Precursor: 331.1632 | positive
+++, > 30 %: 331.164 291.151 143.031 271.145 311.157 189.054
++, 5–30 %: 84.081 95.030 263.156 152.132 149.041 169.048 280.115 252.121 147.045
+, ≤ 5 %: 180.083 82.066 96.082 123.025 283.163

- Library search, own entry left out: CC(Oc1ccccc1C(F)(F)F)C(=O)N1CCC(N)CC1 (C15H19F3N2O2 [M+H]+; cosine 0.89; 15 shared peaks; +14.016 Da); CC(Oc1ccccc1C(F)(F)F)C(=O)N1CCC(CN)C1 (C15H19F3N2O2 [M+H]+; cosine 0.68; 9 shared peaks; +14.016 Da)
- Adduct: [M+H]+
- Determine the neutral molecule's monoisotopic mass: 330.1555
- Which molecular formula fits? C16H21F3N2O2
- Top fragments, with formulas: 311.157 C16H21F2N2O2+; 291.151 C16H20FN2O2+; 271.145 C16H19N2O2+; 189.054 C9H8F3O+; 84.081 C5H10N+
- Best-matching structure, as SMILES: CNC1CCN(C(=O)C(C)Oc2ccccc2C(F)(F)F)CC1
- Which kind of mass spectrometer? Bruker timsTOF Pro 2
- Which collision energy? 20/40/60 eV combined
- CCS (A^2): 165.6
